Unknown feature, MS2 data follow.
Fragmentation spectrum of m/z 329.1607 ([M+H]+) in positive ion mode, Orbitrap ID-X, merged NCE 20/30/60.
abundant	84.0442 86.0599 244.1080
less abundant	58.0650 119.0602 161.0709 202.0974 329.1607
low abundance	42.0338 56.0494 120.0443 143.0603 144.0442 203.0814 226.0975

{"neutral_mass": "328.1535", "precursor_ion": "C17H21N4O3+", "fragments": "244.1080 C13H14N3O2+; 202.0974 C11H12N3O+; 161.0709 C9H9N2O+; 120.0443 C7H6NO+; 86.0599 C4H8NO+; 84.0442 C4H6NO+; 58.0650 C3H8N+; 42.0338 C2H4N+", "formula": "C17H20N4O3", "rdbe": "10", "groups": "amide; secondary amine; benzene ring; morpholine; pyrimidine", "smiles": "Cc1cc(=O)nc(-c2ccc(NC(=O)CC3COCCN3)cc2)[nH]1"}
